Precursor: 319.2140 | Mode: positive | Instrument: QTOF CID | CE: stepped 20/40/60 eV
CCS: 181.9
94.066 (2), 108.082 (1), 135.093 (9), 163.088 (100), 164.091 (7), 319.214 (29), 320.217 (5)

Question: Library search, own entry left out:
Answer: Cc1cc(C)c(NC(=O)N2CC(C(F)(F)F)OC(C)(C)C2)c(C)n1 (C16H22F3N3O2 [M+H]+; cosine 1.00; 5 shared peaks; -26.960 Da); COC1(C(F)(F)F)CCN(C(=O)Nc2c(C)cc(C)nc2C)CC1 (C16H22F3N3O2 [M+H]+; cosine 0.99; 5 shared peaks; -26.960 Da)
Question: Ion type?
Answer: [M+H]+
Question: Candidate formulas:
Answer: C17H26N4O2 (+3.6 ppm), C12H27ClN8 (+6.3 ppm), C22H26N2 (-9.0 ppm); 14 CHNOPSFCl formulas within 10 ppm
Question: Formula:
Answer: C17H26N4O2
Question: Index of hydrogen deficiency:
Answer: 7
Question: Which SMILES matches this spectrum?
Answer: Cc1cc(C)c(NC(=O)N2CCNC(=O)C2CC(C)C)c(C)n1
